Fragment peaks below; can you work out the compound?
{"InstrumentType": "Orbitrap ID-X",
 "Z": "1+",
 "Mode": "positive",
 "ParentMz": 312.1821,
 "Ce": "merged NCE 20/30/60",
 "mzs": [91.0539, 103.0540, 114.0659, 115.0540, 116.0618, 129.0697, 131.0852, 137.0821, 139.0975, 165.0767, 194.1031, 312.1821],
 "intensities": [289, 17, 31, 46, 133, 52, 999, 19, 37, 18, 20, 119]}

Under [M+H-H2O]+, neutral M equals 312.1821 + 17.0033 = 329.1854 Da.
Of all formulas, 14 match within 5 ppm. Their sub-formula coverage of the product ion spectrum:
C17H23N5O2 +0.6 ppm, 100%
C17H31NOS2 +2.1 ppm, 88%
C14H24FN5O3 -2.8 ppm, 100%
C15H28N3O3P -4.4 ppm, 94%
C16H28ClN3O2 -4.9 ppm, 88%
Equal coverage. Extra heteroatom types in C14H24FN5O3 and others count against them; C17H23N5O2 stands (+0.6 ppm, RDBE 9).
Formulas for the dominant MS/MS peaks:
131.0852 C10H11+, loss of C7H11N5O
129.0697 C10H9+, loss of C7H13N5O
116.0618 C9H8+, loss of C8H14N5O
115.0540 C9H7+, loss of C8H15N5O
91.0539 C7H7+, loss of C10H15N5O; benzyl/tropylium
Substructure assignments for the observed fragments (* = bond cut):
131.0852 *Cc1ccc(C(*)(C)C)cc1
129.0697 *Cc1ccc(C(*)(C)C)cc1
116.0618 *c1ccc(C(*)(C)C)cc1
115.0540 *c1ccc(C(*)(C)C)cc1
The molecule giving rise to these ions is Cc1nc2n(n1)CCN(C(=O)NCc1ccc(C(C)(C)O)cc1)C2 (C17H23N5O2).
